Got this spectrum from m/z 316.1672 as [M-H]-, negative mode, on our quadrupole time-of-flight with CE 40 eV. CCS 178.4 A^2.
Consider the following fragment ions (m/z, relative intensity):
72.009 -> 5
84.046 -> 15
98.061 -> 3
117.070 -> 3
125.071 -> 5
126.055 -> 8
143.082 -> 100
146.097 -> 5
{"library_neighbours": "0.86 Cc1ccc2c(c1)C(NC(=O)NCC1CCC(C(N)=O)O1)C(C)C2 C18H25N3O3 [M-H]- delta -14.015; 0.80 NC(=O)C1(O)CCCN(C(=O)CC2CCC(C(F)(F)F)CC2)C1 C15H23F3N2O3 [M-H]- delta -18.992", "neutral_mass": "317.1739", "formula": "C17H23N3O3", "precursor_ion": "C17H22N3O3-", "fragments": "143.082 C6H11N2O2-, 126.055 C6H8NO2-, 84.046 C4H6NO-", "groups": "amide; urea; benzene ring", "smiles": "NC(=O)C1CCC(CNC(=O)N2CCc3ccccc3CC2)O1"}
